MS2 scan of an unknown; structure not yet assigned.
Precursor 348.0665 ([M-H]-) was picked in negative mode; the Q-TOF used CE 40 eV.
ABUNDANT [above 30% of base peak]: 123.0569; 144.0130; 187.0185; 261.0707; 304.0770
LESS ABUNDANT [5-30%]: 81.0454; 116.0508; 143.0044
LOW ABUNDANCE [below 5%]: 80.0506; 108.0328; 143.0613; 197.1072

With [M-H]- as the ion type, we get M = 348.0665 + 1.0073 = 349.0738.
A 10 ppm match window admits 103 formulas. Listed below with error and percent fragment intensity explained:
C14H13FN5O3P -0.7 ppm, 100%
C13H9F2N7O3 +0.8 ppm, 99%
C15H15N3O5S +1.5 ppm, 100%
C12H16FN3O6S -1.7 ppm, 100%
C13H17F2N3O2S2 +2.2 ppm, 100%
C15H15N3O5S and C14H13FN5O3P tie on the fragments. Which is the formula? C15H15N3O5S (+1.5 ppm, RDBE 10).
Diagnostic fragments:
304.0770 C14H14N3O3S-, loss of carbon dioxide (CO2)
261.0707 C13H13N2O2S-, loss of C2HNO3
187.0185 C6H7N2O3S-, loss of C9H7NO2
144.0130 C5H6NO2S-, loss of C10H8N2O3
143.0044 C5H5NO2S-, loss of C10H9N2O3
123.0569 C6H7N2O-, loss of C9H7NO4S
116.0508 C8H6N-, loss of C7H8N2O5S
108.0328 C5H4N2O-, loss of C10H10NO4S
81.0454 C4H5N2-, loss of C11H9NO5S
Confirmed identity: 1-[(5-carbamoyl-1-methyl-1H-pyrrol-3-yl)sulfonyl]-2,3-dihydro-1H-indole-3-carboxylic acid, C15H15N3O5S, Cn1cc(S(=O)(=O)N2CC(C(=O)O)c3ccccc32)cc1C(N)=O
